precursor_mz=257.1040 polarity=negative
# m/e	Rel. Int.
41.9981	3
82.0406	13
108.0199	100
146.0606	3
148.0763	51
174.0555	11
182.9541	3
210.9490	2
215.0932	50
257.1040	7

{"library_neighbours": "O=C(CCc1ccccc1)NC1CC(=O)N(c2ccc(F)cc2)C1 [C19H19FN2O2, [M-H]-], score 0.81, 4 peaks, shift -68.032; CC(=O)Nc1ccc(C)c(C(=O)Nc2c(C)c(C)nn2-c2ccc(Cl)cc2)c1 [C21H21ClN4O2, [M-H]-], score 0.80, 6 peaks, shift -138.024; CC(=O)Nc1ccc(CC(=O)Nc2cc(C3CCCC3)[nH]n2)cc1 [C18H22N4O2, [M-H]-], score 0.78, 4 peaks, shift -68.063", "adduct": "[M-H]-", "candidate_formulas": "C13H22OS2 (+0.3 ppm), C10H18ClF3N2 (+0.8 ppm), C13H14N4O2 (-1.5 ppm), C8H14F4N4O (+3.5 ppm); 8 CHNOPSFCl formulas within 5 ppm", "formula": "C13H14N4O2", "smiles": "CC(=O)NC(C(=O)Nc1ccn[nH]1)c1ccccc1", "instrument": "Orbitrap ID-X", "collision_energy": "30% (normalized)"}
